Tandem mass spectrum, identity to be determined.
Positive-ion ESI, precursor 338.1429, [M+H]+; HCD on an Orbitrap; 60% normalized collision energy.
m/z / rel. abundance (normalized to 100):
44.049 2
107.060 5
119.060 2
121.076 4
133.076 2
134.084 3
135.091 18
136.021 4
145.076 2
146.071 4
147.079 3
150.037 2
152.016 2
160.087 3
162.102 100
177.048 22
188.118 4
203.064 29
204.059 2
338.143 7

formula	C18H19N5S
smiles	c1ccc2c(N3CCN(c4ncnc5c4CCC5)CC3)nsc2c1
